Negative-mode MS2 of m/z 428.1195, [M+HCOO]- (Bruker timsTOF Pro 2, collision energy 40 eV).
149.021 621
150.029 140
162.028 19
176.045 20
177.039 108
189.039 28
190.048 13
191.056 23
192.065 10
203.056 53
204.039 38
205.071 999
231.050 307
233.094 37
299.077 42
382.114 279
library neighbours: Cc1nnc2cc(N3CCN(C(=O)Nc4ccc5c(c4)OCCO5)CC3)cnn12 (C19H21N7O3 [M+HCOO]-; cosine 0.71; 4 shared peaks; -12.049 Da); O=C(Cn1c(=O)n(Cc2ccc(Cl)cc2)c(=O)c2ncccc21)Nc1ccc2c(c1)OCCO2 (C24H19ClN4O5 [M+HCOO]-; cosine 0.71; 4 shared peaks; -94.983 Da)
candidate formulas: C12H26N5O3PS2 (-0.4 ppm), C16H16F3N5O3 (+2.0 ppm), C21H22ClN3S (-2.6 ppm), C18H22FNO5S (+2.7 ppm), C22H22FNS2 (+9.2 ppm); 120 CHNOPSFCl formulas within 10 ppm
formula: C16H16F3N5O3
fragments: 382.114 C16H15F3N5O3-, 231.050 C8H6F3N4O-, 205.071 C7H8F3N4-
neutral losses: CH2O2 (formic acid from the adduct) to 382.114
rdbe: 10
smiles: O=C(CN1CCn2c(nnc2C(F)(F)F)C1)NCc1ccc2c(c1)OCO2
